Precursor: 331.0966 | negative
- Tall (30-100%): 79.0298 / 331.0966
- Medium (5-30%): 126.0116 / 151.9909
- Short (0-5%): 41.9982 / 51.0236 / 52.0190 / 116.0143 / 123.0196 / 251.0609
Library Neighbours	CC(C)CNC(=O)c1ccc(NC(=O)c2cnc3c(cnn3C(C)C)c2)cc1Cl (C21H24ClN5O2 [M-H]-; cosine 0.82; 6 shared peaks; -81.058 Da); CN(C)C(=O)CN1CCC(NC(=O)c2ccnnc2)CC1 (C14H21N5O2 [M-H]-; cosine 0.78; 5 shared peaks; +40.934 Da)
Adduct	[M-H]-
Candidate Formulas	C12H22ClFO7 (+0.2 ppm), C16H17ClN4O2 (-0.4 ppm), C11H22FO8P (+0.7 ppm), C14H18F6S (+1.6 ppm), C13H26ClFO2S2 (-2.4 ppm); 39 CHNOPSFCl formulas within 5 ppm
Formula	C16H17ClN4O2
Groups	amide, benzene ring, aryl chloride
Smiles	CC(C)CNC(=O)c1ccc(NC(=O)c2ccnnc2)cc1Cl
Instrument	Orbitrap ID-X
Collision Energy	stepped or merged NCE 20/45/60
